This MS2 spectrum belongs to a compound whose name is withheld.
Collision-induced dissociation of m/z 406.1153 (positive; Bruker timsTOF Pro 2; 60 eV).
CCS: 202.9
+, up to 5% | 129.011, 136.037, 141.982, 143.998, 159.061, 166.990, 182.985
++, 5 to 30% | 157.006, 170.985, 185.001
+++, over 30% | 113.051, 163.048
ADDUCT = [M+H]+
NEUTRAL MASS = 405.1067
FRAGMENTS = 185.001 C8H6ClO3+; 163.048 C6H6F3N2+
FORMULA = C17H19ClF3N3O3
RDBE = 8
SMILES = COc1cc(C(=O)NC(c2cnn(C)c2)C(F)(F)F)cc(Cl)c1OC(C)C
